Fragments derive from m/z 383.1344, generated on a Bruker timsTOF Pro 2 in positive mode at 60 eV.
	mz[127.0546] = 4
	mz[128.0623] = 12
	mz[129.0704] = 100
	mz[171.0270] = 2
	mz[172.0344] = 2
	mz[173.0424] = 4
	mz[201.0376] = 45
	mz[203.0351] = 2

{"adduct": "[M+H]+", "formula": "C20H19FN4OS", "smiles": "Cc1cc(C(=O)N2CCN(c3ncc(F)cn3)CC2)sc1-c1ccccc1"}
